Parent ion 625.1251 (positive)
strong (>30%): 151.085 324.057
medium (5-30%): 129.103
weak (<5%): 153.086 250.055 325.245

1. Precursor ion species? [2M+Na]+
2. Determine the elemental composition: C10H15N5O2S2
3. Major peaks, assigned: 151.085 C6H12N2NaO+, 129.103 C6H13N2O+
4. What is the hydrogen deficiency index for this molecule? 6
5. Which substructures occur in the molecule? amide; urea; thioether; piperidine
6. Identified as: N1-[3-(methylsulfanyl)-1,2,4-thiadiazol-5-yl]piperidine-1,3-dicarboxamide
7. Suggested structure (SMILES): CSc1nsc(NC(=O)N2CCCC(C(N)=O)C2)n1
8. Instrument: Bruker timsTOF Pro 2
9. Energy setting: 40 eV
10. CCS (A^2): 220.7
